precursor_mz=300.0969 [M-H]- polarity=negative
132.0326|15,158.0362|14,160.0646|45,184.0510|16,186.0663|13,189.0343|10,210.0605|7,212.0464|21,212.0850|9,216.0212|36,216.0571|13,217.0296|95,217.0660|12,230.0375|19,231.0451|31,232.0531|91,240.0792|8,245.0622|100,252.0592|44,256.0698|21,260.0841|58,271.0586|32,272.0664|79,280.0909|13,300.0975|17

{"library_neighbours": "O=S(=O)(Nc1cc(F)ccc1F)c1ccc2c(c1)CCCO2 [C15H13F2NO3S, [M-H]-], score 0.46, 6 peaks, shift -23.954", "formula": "C13H14F3N3O2", "smiles": "CCn1c(=O)[nH]c2cc(C(=O)N(C)CC(F)(F)F)ccc21", "instrument": "Bruker timsTOF Pro 2", "collision_energy": "40 eV", "ccs": "167.8"}
